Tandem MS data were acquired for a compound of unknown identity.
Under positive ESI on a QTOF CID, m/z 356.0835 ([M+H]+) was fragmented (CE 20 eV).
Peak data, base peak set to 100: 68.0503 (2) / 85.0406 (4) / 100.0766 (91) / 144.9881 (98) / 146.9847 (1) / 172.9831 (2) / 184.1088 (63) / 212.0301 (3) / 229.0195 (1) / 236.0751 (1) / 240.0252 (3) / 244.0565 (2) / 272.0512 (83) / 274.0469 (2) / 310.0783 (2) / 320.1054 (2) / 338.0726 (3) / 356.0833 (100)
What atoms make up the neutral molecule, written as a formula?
C15H18ClN3O3S
Can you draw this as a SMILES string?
COC1CC(c2nnc(C)o2)N(C(=O)C(C)c2ccc(Cl)s2)C1
